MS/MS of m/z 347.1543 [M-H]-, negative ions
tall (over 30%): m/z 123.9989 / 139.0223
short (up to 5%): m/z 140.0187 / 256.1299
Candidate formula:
C17H24N4O2S
Top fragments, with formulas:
139.0223 C7H7OS-
Structural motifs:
alcohol, tertiary amine, thioether, benzene ring, pyrrolidine
Which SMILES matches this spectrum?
CCc1nc(C2CC(O)CN2CCOc2ccc(SC)cc2)n[nH]1
MS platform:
Bruker timsTOF Pro 2
Energy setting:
20 eV
CCS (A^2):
196.6
